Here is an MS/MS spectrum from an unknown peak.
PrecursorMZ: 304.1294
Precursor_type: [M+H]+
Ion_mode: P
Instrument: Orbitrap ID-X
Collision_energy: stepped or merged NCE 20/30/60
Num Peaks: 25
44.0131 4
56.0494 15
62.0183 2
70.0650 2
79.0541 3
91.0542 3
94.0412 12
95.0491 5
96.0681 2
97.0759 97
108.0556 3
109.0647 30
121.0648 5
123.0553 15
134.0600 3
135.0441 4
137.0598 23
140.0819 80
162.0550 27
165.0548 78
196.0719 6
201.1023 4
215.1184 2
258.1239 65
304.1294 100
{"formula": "C15H17N3O4", "smiles": "c1(C)cc(C(=O)NC(C(=O)O)c2ccc(OC)cc2)n(C)n1"}
